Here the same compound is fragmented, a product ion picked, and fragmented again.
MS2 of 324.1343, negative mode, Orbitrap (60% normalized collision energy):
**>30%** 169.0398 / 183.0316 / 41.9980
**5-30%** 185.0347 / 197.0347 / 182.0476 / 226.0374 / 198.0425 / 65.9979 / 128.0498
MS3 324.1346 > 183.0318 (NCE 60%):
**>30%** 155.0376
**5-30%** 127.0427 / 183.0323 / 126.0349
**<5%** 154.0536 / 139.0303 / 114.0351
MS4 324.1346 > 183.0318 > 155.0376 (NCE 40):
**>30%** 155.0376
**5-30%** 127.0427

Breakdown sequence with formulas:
C18H18N3O3- -(C7H13N2O)-> C11H5NO2- -(CO)-> C10H5NO-
{"adduct": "[M-H]-", "formula": "C18H19N3O3", "smiles": "COc1ccc2nccc(C(=O)Nc3cc(C(C)(C)C)no3)c2c1"}
